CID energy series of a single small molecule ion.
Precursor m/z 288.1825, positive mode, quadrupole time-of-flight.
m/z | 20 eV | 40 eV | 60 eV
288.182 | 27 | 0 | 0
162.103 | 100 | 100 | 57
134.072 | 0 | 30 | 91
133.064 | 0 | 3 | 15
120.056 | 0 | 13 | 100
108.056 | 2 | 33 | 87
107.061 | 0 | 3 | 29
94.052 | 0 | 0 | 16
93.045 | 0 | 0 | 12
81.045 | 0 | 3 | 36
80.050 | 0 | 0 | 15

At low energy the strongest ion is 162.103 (C9H12N3+), but at high energy 120.056 (C6H6N3+) outgrows it.
Selected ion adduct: [M+H]+
Write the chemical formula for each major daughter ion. 162.103 C9H12N3+, 134.072 C7H8N3+, 120.056 C6H6N3+, 108.056 C5H6N3+, 107.061 C6H7N2+, 94.052 C5H6N2+, 93.045 C5H5N2+, 81.045 C4H5N2+
Formula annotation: C15H21N5O
Tentative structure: Cc1cc(CN(C)C2CCCN(c3cccnn3)C2)on1
